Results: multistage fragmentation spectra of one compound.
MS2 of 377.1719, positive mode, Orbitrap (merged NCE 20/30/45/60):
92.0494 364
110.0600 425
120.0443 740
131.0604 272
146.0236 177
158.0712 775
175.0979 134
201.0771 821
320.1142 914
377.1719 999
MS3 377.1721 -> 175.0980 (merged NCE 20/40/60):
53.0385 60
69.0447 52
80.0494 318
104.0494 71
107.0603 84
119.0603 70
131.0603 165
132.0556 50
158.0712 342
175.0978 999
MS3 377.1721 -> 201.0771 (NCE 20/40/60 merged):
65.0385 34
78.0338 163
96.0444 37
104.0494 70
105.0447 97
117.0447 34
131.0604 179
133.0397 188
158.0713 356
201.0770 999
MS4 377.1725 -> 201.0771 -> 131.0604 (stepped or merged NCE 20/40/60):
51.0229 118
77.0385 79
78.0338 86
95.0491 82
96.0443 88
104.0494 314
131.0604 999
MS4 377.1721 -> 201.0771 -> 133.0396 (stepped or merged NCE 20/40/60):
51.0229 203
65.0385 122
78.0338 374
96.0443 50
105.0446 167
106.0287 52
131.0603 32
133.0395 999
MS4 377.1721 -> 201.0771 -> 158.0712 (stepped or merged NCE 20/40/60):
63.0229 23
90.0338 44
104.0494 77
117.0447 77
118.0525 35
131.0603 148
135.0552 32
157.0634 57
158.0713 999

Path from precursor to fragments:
C20H21N6O2+ -(C11H10N2O2)-> C9H11N4+
C20H21N6O2+ -(C10H12N2O)-> C10H9N4O+ -(C2H2N2O)-> C8H7N2+
C20H21N6O2+ -(C10H12N2O)-> C10H9N4O+ -(C3H4N2)-> C7H5N2O+
C20H21N6O2+ -(C10H12N2O)-> C10H9N4O+ -(CHNO)-> C9H8N3+
1. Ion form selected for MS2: [M+H]+
2. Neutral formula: C20H20N6O2
3. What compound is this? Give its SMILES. O=C(NCc1cccnc1-n1ccnc1)Nc1cccc(C(=O)NC2CC2)c1
